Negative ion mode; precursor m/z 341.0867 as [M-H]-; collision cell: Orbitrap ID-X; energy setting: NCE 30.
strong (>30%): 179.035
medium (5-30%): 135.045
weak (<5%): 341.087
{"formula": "C15H18O9", "diagnostic_ions": "179.035 = caffeate", "rdbe": "7", "class": "Carbohydrates and carbohydrate conjugates", "smiles": "O=C(O)C=Cc1ccc(O)c(OC2OC(CO)C(O)C(O)C2O)c1", "name": "Caffeic acid 3-glucoside"}
